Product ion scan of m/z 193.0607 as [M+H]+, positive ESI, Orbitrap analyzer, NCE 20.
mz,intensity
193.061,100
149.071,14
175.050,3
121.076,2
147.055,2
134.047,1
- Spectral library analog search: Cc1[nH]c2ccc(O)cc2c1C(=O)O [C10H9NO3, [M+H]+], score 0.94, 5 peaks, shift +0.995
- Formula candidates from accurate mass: C9H8N2O3 (-0.4 ppm), C7H10F2N2S (+0.8 ppm)
- Which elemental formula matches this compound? C9H8N2O3
- SMILES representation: c1c(C(=O)O)cc(O)c2cnn(C)c12
